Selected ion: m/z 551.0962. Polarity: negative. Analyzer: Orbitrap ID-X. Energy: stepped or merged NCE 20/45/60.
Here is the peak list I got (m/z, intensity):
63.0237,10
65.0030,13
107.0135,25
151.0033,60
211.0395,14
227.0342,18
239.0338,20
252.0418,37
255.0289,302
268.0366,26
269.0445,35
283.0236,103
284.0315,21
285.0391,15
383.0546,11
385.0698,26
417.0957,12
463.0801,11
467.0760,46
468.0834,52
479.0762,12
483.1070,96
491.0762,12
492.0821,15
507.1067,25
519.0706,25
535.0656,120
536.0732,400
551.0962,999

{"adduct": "[M-H]-", "formula": "C31H20O10", "smiles": "COc1ccc(-c2cc(=O)c3c(O)cc(O)cc3o2)cc1Oc1ccc(-c2cc(=O)c3c(O)cc(O)cc3o2)cc1", "name": "4'-O-Methylochnaflavone"}
